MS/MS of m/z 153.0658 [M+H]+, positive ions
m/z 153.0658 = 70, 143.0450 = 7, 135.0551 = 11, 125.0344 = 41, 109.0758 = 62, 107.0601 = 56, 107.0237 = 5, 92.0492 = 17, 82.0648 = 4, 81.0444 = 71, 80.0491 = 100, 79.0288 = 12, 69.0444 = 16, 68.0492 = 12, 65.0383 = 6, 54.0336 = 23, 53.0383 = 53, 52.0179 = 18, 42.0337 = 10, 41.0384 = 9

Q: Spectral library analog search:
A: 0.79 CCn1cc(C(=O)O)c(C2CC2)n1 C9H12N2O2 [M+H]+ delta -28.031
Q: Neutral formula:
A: C7H8N2O2
Q: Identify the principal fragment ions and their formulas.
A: 135.0551 C7H7N2O+; 125.0344 C5H5N2O2+; 109.0758 C6H9N2+; 107.0601 C6H7N2+; 92.0492 C6H6N+; 81.0444 C4H5N2+; 79.0288 C4H3N2+; 69.0444 C3H5N2+
Q: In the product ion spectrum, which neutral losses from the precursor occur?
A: H2O (water) to 135.0551, C2H4 (ethylene) to 125.0344, CO2 (carbon dioxide) to 109.0758, CH2O2 (formic acid (or H2O + CO)) to 107.0601
Q: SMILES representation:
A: O=C(O)c1cnc2n1CCC2
Q: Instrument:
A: Orbitrap ID-X
Q: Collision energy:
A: 60% (normalized)
